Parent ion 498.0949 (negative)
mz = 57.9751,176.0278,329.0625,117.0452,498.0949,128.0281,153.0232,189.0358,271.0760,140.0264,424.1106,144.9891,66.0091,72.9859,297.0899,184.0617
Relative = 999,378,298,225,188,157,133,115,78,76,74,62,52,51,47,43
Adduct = [M-H]-
Candidate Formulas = C22H22ClN7OS2 (+1.2 ppm), C27H18F5NOS (-1.5 ppm), C18H18F5N3O8 (+1.5 ppm), C17H32Cl2FNO6S2 (-2.1 ppm), C17H19F5N5O5P (-4.4 ppm); 222 CHNOPSFCl formulas within 5 ppm
Formula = C22H22ClN7OS2
Smiles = CCc1nnc(NC(=O)CSc2nnc(CNc3ccc(C)c(Cl)c3)n2-c2ccccc2)s1
Instrument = Orbitrap ID-X
Collision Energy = merged NCE 20/45/60
